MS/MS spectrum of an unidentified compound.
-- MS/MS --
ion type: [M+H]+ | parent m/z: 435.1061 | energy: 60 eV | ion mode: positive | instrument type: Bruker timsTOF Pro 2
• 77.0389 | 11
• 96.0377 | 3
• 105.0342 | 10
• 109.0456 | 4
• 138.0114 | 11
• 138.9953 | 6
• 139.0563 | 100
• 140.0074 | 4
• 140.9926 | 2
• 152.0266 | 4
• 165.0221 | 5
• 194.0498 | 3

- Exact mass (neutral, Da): 434.0980
- Precursor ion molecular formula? C20H21ClFN4O2S+
- What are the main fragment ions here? 139.0563 C8H8FO+; 109.0456 C7H6F+; 77.0389 C6H5+
- m/z 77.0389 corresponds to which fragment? C6H5+
- Which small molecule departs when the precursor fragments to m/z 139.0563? C12H13ClN4OS
- Which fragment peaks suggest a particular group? 109.0456 = fluorobenzyl, 77.0389 = phenyl
- What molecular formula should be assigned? C20H20ClFN4O2S
- IHD? 12
- Present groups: amide; methoxy; thioether; benzene ring; aryl fluoride; aryl chloride
- What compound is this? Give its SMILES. COc1ccc(CN(C)C(=O)CSc2nnc(-c3ccccc3Cl)n2C)cc1F
